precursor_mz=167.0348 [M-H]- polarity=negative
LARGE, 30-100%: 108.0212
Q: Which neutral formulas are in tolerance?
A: C6H10F2OS (+0.2 ppm), C8H8O4 (-1.1 ppm)
Q: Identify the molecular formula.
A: C8H8O4
Q: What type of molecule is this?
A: Benzoic acids and derivatives
Q: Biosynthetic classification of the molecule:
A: Shikimates and Phenylpropanoids / Phenolic acids (C6-C1)
Q: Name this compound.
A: 5-Methoxysalicylic acid
Q: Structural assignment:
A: c1cc(O)c(C(=O)O)cc1OC
Q: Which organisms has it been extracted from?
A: Thalictrum fargesii, Conyza bonariensis
Q: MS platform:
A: Orbitrap ID-X
Q: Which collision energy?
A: NCE 60%
